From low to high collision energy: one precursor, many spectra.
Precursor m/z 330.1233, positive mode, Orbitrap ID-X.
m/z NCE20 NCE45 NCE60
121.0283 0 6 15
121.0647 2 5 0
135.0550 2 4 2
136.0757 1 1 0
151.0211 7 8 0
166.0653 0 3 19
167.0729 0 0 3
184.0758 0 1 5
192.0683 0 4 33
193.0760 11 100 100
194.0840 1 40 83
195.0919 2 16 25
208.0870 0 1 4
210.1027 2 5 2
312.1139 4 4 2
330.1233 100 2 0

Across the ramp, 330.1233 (C20H16N3O2+) is the base peak at the low end and 193.0760 (C13H9N2+) at the high end.
{"adduct": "[M+H]+", "formula": "C20H15N3O2", "smiles": "O=C(NNc1c2ccccc2nc2ccccc12)c1ccc(O)cc1"}
